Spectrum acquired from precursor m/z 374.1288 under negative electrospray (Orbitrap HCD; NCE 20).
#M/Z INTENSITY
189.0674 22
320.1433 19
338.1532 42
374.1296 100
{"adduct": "[M+Cl]-", "candidate_formulas": "C19H21N3O3 (+3.3 ppm), C10H26N7O2PS (-3.6 ppm), C11H26ClN7OS (-4.2 ppm); 22 CHNOPSFCl formulas within 5 ppm", "formula": "C19H21N3O3", "groups": "amide, alcohol, urea, benzene ring", "smiles": "O=C(NCCNC(=O)c1ccccc1)NC1c2ccccc2CC1O"}
